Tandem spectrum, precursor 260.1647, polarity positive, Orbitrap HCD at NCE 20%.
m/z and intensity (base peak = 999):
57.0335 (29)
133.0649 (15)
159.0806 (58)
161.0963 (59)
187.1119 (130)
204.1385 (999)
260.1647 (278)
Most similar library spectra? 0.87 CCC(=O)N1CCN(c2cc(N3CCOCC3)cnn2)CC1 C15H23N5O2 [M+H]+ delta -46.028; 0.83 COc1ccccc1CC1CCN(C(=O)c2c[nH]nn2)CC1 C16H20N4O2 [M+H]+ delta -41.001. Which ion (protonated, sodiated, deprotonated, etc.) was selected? [M+H]+. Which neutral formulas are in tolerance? C16H21NO2 (+0.8 ppm), C9H21N7S (-1.9 ppm), C13H22FNO3 (-3.7 ppm); 5 CHNOPSFCl formulas within 5 ppm. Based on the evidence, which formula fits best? C16H21NO2. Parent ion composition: C16H22NO2+. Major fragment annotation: 204.1385 C13H18NO+, 187.1119 C13H15O+, 161.0963 C11H13O+, 159.0806 C11H11O+. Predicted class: Indanes. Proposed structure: c12c(ccc3c1C(CCNC(=O)CC)CC3)OCC2. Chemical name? Ramelteon.
